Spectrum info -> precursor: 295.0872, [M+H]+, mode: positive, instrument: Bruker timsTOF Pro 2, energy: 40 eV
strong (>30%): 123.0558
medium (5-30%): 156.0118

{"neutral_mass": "294.0787", "precursor_ion": "C12H15N4O3S+", "fragments": "156.0118 C6H6NO2S+; 123.0558 C6H7N2O+", "formula": "C12H14N4O3S", "rdbe": "8", "groups": "carboxylic acid; amide; pyrazole; thiazole", "smiles": "Cc1nc(CNC(=O)c2cc(C)n(C)n2)sc1C(=O)O"}
